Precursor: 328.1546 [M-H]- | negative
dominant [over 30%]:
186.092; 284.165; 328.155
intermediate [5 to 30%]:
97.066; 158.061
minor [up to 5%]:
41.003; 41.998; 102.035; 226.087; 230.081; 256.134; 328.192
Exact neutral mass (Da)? 329.1627
Possible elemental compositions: C11H27N3O6S (-0.5 ppm), C9H21F2N7O4 (-1.3 ppm), C12H20FN7O3 (+2.2 ppm), C19H23NO4 (-2.5 ppm), C9H25Cl2N9 (+2.7 ppm); 19 CHNOPSFCl formulas within 5 ppm
Molecular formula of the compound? C19H23NO4
Identify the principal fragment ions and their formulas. 284.165 C18H22NO2-; 186.092 C12H12NO-; 158.061 C10H8NO-; 102.035 C7H4N-; 97.066 C6H9O-
NEUTRAL_LOSSES: CO2 (carbon dioxide) to 284.165
Substructure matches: carboxylic acid; amide; benzene ring; furan
Structure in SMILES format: CC(C)(CC(=O)O)CC(=O)Nc1ccc2oc3c(c2c1)CCCC3
Instrument: Orbitrap ID-X, MSn scans merged into one pseudo-MS2
Energy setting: merged NCE 20/40/45/60
